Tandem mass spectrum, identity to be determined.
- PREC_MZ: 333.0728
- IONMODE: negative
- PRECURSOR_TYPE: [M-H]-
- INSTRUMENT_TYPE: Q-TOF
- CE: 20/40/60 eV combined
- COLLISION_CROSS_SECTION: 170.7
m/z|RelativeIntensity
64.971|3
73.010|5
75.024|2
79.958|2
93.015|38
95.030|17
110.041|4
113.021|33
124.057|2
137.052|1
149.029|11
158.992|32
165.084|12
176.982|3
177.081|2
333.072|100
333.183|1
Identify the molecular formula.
C13H16F2N2O4S
What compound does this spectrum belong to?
2,6-difluoro-N-[2-(4-hydroxypiperidin-1-yl)-2-oxoethyl]benzene-1-sulfonamide
Resolved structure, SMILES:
c1(S(=O)(=O)NCC(=O)N2CCC(O)CC2)c(F)cccc1F
